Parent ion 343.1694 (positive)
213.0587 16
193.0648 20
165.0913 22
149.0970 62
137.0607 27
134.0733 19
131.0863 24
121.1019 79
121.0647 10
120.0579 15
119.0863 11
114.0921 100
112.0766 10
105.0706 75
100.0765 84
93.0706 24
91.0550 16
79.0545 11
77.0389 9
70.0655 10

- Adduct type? [M+H]+
- Candidate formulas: C16H26N2O4S (+2.3 ppm), C15H29Cl2FN2O (-5.8 ppm), C15H29F2O2PS (+8.0 ppm), C11H24F2N6O2S (-8.3 ppm), C15H25F3O5 (-9.6 ppm); 56 CHNOPSFCl formulas within 10 ppm
- Suggest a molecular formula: C16H26N2O4S
- Fragmentation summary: 149.0970 C10H13O+, 134.0733 C9H10O+, 131.0863 C10H11+, 121.1019 C9H13+, 114.0921 C6H12NO+, 105.0706 C8H9+, 100.0765 C5H10NO+, 93.0706 C7H9+
- For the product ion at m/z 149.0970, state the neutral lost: C6H14N2O3S
- What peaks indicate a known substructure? 100.0765 = methylene-morpholinium
- Anyone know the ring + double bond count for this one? 5
- In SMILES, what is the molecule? CCOc1ccc(S(=O)(=O)NCCN2CCOCC2)c(C)c1C
- MS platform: Bruker timsTOF Pro 2
- Which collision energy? 40 eV
- CCS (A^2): 181.9
